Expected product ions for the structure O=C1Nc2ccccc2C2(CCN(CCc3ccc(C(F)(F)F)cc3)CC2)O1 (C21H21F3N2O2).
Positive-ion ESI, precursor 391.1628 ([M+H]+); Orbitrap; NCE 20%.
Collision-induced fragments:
strong (>30%): 202.084 391.166
medium (5-30%): 146.096 347.174
